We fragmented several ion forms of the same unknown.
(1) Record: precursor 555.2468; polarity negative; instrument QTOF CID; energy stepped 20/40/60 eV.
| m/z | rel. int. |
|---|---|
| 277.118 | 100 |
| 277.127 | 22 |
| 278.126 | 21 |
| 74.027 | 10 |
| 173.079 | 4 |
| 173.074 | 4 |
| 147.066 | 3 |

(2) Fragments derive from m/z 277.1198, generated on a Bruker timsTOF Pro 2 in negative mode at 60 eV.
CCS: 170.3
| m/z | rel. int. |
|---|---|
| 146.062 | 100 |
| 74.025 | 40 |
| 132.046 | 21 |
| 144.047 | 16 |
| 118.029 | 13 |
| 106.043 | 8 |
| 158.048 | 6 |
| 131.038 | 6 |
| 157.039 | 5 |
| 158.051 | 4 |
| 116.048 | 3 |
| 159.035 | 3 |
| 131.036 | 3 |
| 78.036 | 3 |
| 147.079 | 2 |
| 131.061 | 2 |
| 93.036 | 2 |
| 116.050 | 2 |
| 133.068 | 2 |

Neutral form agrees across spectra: 278.1270 from 555.2468 as [2M-H]-, 278.1271 from 277.1198 as [M-H]-.
Q: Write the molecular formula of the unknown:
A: C14H18N2O4
Q: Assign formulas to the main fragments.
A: from the [M-H]- precursor, 146.062 C9H8NO-, 144.047 C9H6NO-, 132.046 C8H6NO-, 118.029 C7H4NO-, 74.025 C2H4NO2-
Q: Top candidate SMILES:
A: COc1cccc2c1N(CC(=O)NCC(=O)O)CCC2
Q: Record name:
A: 2-[2-(8-methoxy-1,2,3,4-tetrahydroquinolin-1-yl)acetamido]acetic acid
